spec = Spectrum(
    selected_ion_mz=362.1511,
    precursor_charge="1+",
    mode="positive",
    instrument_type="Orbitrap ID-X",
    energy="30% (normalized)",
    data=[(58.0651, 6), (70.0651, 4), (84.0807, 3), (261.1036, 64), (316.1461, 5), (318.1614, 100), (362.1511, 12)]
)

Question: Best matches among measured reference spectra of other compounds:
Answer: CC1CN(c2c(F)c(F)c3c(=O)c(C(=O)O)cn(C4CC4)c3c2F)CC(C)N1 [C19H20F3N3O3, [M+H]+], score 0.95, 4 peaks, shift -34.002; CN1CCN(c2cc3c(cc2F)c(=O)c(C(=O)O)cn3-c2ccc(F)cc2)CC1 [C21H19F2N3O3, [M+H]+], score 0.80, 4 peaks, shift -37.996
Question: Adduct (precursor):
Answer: [M+H]+
Question: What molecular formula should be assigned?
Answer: C18H20FN3O4
Question: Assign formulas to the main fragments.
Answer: 318.1614 C17H21FN3O2+; 316.1461 C17H19FN3O2+; 261.1036 C14H14FN2O2+; 70.0651 C4H8N+; 58.0651 C3H8N+
Question: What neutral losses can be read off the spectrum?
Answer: CO2 (carbon dioxide) to 318.1614; CH2O2 (formic acid (or H2O + CO)) to 316.1461
Question: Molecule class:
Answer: Quinolines and derivatives / Quinoline carboxylic acids
Question: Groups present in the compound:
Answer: carboxylic acid, tertiary amine, aniline nitrogen, benzene ring, pyridine, piperazine, aryl fluoride
Question: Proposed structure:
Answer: CC1COc2c(N3CCN(C)CC3)c(F)cc3c(=O)c(C(=O)O)cn1c23
Question: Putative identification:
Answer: Levofloxacin
Question: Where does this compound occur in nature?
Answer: Streptomyces hygroscopicus
